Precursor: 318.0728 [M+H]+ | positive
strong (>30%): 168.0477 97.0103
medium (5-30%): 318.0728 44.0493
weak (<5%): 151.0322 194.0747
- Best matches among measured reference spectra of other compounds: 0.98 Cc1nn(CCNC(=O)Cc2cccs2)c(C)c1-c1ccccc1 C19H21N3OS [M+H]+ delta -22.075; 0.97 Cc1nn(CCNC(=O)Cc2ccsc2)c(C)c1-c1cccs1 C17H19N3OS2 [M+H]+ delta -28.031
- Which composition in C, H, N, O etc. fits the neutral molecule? C15H15N3OS2
- Double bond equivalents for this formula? 10
- Structural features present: amide; thiophene; pyrazole
- Canonical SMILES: O=C(Cc1cccs1)NCCn1ccc(-c2ccsc2)n1
- Instrument: Orbitrap ID-X
- Which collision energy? merged NCE 20/30/60
